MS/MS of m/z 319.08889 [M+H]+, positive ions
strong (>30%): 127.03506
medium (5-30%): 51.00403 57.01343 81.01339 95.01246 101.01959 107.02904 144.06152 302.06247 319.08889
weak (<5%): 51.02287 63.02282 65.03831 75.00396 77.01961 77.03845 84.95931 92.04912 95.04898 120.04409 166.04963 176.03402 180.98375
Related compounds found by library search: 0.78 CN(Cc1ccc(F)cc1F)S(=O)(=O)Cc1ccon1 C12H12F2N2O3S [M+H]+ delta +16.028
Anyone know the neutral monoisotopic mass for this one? 318.0816
Formulas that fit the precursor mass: C16H12F2N2O3 (0.0 ppm), C20H15O2P (+2.0 ppm), C10H22O7S2 (+2.9 ppm), C13H19ClN2O3S (+3.5 ppm); 39 CHNOPSFCl formulas within 5 ppm
Proposed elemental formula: C16H12F2N2O3
Proposed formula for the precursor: C16H13F2N2O3+
For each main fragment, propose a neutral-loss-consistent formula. 302.06247 C16H10F2NO3+; 127.03506 C7H5F2+; 95.01246 C5H3O2+
Diagnostic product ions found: 77.03845 = phenyl
SMILES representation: O=C(Cc1cc(-c2ccco2)on1)NCc1c(F)cccc1F
MS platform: Orbitrap ID-X, MSn scans merged into one pseudo-MS2
CE: NCE 20/30/40/60 merged
